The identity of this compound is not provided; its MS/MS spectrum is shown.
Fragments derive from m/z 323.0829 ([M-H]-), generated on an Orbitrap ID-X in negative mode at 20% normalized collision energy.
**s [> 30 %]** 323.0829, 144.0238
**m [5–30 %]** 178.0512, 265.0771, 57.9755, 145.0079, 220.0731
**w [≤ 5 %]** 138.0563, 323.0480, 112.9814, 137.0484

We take [M-H]-, so the intact neutral weighs 323.0829 + 1.0073 = 324.0902 Da.
5 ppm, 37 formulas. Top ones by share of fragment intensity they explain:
C10H17FN4O5S -0.6 ppm, 96%
C13H16N4O4S +2.9 ppm, 100%
C9H15F2N6O3P -2.9 ppm, 93%
C11H18F2N4OS2 +3.6 ppm, 92%
C10H20ClF3N2O2S +4.8 ppm, 92%
Of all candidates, C13H16N4O4S explains the product ions best (+2.9 ppm, RDBE 8).
Candidate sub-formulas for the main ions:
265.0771 C11H13N4O2S-, loss of C2H2O2
178.0512 C9H8NO3-, loss of C4H7N3OS
144.0238 C4H6N3OS-, loss of C9H9NO3
Putative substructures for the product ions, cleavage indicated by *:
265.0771 *Cc1nnc(NC(=O)Cn2cc(*)c(=O)cc2C)s1
178.0512 *C(=O)Cn1cc(OC)c(=O)cc1C
144.0238 *Nc1nnc(COC)s1
Spectrum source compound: COCc1nnc(NC(=O)Cn2cc(OC)c(=O)cc2C)s1, C13H16N4O4S.
